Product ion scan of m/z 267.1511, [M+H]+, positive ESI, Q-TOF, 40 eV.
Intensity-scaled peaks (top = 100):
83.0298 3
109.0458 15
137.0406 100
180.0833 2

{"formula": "C14H19FN2O2", "smiles": "Cc1ccc(C(=O)N2CCOC(C(C)N)C2)c(F)c1"}
